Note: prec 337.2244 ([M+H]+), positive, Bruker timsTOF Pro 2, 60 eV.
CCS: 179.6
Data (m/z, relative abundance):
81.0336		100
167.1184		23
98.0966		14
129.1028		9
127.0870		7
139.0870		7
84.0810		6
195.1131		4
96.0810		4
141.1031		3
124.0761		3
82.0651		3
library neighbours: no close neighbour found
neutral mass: 336.2161
formula: C17H28N4O3
diagnostic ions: 84.0810 = tetrahydropyridinium (piperidine type)
name: 1-[3-({ethyl[(furan-3-yl)methyl]carbamoyl}amino)propyl]piperidine-3-carboxamide
smiles: CCN(Cc1ccoc1)C(=O)NCCCN1CCCC(C(N)=O)C1
